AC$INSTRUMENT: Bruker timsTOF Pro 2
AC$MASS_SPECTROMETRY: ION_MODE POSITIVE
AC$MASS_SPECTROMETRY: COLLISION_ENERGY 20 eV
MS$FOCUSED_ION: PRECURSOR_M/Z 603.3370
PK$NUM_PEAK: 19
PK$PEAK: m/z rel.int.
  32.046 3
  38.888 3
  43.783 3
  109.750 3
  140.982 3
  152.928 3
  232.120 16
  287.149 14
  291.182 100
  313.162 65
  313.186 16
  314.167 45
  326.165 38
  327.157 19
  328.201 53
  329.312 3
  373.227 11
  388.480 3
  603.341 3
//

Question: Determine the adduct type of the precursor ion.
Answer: [2M+Na]+
Question: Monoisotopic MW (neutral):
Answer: 290.1743
Question: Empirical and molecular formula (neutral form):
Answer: C15H22N4O2
Question: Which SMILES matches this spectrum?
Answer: Cn1nc(CNC(=O)C23CNCC2COC3)cc1C1CC1
